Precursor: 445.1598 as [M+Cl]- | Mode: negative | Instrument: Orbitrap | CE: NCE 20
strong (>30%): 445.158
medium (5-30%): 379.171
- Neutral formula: C22H28F2O5
- Sum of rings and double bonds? 8
- Compound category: Lipids and lipid-like molecules > Steroids and steroid derivatives > Hydroxysteroids
- Structural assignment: CC1CC2C3CC(F)C4=CC(=O)C=CC4(C)C3(F)C(O)CC2(C)C1(O)C(=O)CO
